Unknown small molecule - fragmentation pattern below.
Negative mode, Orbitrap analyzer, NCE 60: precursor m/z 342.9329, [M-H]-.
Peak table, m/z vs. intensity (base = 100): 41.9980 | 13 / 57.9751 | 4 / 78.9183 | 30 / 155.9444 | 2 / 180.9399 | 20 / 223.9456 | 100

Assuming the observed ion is [M-H]-, M is 342.9329 + 1.0073 = 343.9402 Da.
Elemental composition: C10H9BrN4OS2, +0.2 ppm, RDBE 8.
Interpreting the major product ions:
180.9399 C6H2BrN2-, loss of C4H6N2OS2
78.9183 Br-, loss of C10H8N4OS2; bromide
41.9980 CNO-, loss of C9H8BrN3S2; cyanate
Conclusion: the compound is CCSc1nnc(NC(=O)c2cncc(Br)c2)s1, formula C10H9BrN4OS2.
